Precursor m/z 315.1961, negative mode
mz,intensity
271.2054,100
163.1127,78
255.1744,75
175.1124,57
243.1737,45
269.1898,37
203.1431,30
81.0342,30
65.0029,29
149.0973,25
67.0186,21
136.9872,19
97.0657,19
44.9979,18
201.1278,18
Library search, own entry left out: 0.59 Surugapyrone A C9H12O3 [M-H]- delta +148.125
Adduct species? [M-H]-
Exact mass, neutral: 316.2038
So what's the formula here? C20H28O3
Observed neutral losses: CO2 (carbon dioxide) to 271.2054
Name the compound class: Diterpenoids
Anyone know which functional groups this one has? carboxylic acid, ketone
Structure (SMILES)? C=CC1(C)CC2CCC3C(C)(C(=O)O)CCCC3(C)C2=CC1=O
Instrument: Orbitrap ID-X
Collision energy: NCE 60
